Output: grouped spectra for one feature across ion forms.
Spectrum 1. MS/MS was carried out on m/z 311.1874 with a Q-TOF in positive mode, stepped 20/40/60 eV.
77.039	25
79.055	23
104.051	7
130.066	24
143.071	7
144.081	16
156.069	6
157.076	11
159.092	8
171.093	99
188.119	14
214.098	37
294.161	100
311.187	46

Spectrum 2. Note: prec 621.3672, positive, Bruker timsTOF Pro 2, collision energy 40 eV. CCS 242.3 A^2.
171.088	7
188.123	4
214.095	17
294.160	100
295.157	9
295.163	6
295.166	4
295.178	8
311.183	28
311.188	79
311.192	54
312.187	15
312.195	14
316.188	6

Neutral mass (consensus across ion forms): 310.1801 from 311.1874 as [M+H]+; 310.1800 from 621.3672 as [2M+H]+
{"formula": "C18H22N4O", "fragments": "from the [2M+H]+ precursor, 311.188 C18H23N4O+, 295.157 C17H19N4O+, 294.160 C18H20N3O+, 214.095 C12H12N3O+", "smiles": "NC1CC(C(=O)NCCc2ccnn2-c2ccccc2)C2CC12"}
